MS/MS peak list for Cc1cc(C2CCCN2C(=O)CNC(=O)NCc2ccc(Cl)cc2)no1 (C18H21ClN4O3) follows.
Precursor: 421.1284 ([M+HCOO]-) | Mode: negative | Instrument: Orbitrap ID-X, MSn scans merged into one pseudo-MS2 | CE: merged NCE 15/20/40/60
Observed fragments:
strong (>30%): 44.9977
medium (5-30%): 41.9983 [CNO-] 223.0279 [C10H8ClN2O2-] 375.1232 [C18H20ClN4O3-]
weak (<5%): 82.0295 [C4H4NO-] 421.1280
